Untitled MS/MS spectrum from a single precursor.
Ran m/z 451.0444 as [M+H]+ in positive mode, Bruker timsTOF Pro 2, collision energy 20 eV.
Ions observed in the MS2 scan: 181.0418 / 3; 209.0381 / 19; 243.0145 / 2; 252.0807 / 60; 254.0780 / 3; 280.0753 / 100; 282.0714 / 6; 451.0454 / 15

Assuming [M+H]+, what neutral mass results? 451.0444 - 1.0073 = 450.0371 Da.
The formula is C18H19BrN4O3S (+2.2 ppm, RDBE 11).
Product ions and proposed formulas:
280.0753 C12H14N3O3S+, loss of C6H6BrN
252.0807 C11H14N3O2S+, loss of C7H6BrNO
209.0381 C9H9N2O2S+, loss of C9H11BrN2O
Putative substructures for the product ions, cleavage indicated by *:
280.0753 *C(=O)CN(C)C(=O)Cc1csc(N2CCCC2=O)n1
252.0807 *CN(C)C(=O)Cc1csc(N2CCCC2=O)n1
209.0381 *C(=O)Cc1csc(N2CCCC2=O)n1
Result: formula C18H19BrN4O3S, SMILES CN(CC(=O)Nc1ccccc1Br)C(=O)Cc1csc(N2CCCC2=O)n1
